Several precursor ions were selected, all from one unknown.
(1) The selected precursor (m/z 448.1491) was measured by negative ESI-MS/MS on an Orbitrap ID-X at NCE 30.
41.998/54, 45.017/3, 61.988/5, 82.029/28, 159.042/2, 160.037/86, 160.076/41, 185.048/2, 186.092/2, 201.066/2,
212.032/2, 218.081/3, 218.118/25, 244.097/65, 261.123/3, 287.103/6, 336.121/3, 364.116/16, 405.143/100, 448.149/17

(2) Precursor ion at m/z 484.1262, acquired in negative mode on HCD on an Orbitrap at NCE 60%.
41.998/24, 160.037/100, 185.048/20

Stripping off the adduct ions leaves 449.1564 from 448.1491 as [M-H]-; 449.1568 from 484.1262 as [M+Cl]-.
- what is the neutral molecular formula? C22H22F3N3O4
- Note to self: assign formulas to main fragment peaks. from the [M-H]- precursor, 405.143 C21H20F3N2O3-; 244.097 C14H14NO3-; 160.076 C10H10NO-; 160.037 C7H5F3N-; 41.998 CNO-
- SMILES: COCCOc1ccc(C2NC(=O)NC(C)=C2C(=O)Nc2ccccc2C(F)(F)F)cc1
